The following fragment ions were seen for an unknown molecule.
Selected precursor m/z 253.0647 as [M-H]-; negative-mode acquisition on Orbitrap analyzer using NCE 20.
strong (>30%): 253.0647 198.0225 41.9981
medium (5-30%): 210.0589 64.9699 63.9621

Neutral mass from [M-H]-: 253.0647 + 1.0073 = 254.0720 Da.
We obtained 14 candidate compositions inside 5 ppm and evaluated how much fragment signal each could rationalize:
C6H15ClN6OS +1.3 ppm, 85%
C9H16F2N2S2 -1.3 ppm, 51%
C12H7FN6 +1.4 ppm, 51%
C11H14N2O3S -2.1 ppm, 100%
C9H8F2N6O -3.1 ppm, 85%
Assigning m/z 64.9699 as HO2S- works for C11H14N2O3S; the same peak has no subformula in C9H8F2N6O.
Consensus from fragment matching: C11H14N2O3S (-2.1 ppm error, RDBE 6).
Given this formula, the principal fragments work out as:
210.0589 C10H12NO2S-, loss of isocyanic acid (CHNO)
198.0225 C8H8NO3S-, loss of C3H5N
64.9699 HO2S-, loss of C11H12N2O
63.9621 O2S-, loss of C11H13N2O
41.9981 CNO-, loss of C10H13NO2S; cyanate
Structural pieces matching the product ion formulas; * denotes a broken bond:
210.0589 *c1cc(S(=O)(=O)NC2CC2)ccc1C
198.0225 *S(=O)(=O)c1ccc(C)c(C(N)=O)c1
Structure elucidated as c1cc(S(=O)(=O)NC2CC2)cc(C(N)=O)c1C; its formula is C11H14N2O3S.
